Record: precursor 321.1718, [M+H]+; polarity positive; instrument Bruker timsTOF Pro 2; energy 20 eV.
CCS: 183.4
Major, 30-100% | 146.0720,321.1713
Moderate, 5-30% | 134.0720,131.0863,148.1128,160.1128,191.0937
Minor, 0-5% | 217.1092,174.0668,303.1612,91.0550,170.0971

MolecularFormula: C19H20N4O
Annotated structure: Cc1nn(CC(=O)NC2(C)CC2c2ccccc2)c2ncccc12
